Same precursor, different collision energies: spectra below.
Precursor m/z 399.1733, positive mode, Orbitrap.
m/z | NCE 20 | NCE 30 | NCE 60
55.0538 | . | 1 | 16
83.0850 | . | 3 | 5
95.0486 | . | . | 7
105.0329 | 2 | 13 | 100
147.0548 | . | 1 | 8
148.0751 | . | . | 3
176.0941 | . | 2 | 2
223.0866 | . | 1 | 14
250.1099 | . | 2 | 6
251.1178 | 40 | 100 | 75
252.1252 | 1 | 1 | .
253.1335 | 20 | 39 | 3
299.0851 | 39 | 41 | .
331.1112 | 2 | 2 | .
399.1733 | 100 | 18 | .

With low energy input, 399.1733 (C22H27N2O3S+) is the prominent product ion; with high energy input, 105.0329 (C7H5O+) is.
Question: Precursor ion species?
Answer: [M+H]+
Question: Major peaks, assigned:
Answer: 299.0851 C16H15N2O2S+; 253.1335 C16H17N2O+; 251.1178 C16H15N2O+; 223.0866 C14H11N2O+; 105.0329 C7H5O+; 55.0538 C4H7+
Question: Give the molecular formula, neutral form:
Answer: C22H26N2O3S
Question: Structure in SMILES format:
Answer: O=C(c1ccccc1)N1CCCc2ccc(NS(=O)(=O)C3CCCCC3)cc21
